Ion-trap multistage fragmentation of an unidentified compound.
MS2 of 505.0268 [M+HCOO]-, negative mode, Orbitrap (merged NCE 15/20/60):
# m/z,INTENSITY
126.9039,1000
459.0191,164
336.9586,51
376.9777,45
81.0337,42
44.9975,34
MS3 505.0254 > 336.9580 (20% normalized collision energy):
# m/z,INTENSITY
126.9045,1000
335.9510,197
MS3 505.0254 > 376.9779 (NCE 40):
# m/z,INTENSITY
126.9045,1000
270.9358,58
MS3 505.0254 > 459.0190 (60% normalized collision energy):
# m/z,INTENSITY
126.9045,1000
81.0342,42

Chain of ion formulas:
C21H18IN2O5- -(C6H8O3)-> C15H10IN2O2-
C21H18IN2O5- -(CH2O2)-> C20H16IN2O3-
Q: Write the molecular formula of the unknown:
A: C20H17IN2O3
Q: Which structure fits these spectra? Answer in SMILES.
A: COc1ccc(N2C(=O)c3cc(I)ccc3NC2c2ccc(C)o2)cc1
